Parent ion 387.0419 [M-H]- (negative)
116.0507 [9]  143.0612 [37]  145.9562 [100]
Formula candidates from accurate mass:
C12H19F2N2O4PS2 (0.0 ppm), C18H14Cl2N4O2 (-0.5 ppm), C12H5F5N8O2 (+9.3 ppm); 226 CHNOPSFCl formulas within 10 ppm
Which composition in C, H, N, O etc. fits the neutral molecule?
C18H14Cl2N4O2
Assign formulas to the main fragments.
145.9562 C5H2Cl2N-; 143.0612 C9H7N2-; 116.0507 C8H6N-
What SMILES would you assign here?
N#Cc1ccc(CN2CCC(NC(=O)c3c(Cl)cncc3Cl)C2=O)cc1
MS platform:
Bruker timsTOF Pro 2
CE:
40 eV
Collision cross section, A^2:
186.4
